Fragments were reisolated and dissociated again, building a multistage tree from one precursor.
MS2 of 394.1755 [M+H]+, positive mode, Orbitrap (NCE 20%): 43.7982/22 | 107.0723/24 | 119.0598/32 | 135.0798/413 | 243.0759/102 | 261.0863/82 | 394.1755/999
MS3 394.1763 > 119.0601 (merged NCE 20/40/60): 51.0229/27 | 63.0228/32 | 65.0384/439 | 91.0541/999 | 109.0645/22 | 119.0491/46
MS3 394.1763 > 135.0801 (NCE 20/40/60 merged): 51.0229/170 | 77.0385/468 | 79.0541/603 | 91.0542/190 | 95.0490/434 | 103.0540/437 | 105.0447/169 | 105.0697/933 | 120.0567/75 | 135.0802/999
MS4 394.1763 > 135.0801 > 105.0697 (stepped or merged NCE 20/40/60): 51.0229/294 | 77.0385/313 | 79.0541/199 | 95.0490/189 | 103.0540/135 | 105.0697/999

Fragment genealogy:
C22H24N3O4+ -(C13H13N3O3)-> C9H11O+ -(CH2O)-> C8H9+
Assigned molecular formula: C22H23N3O4. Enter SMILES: COc1ccccc1CCNC(=O)c1nn(-c2ccccc2C)c(=O)cc1OC.
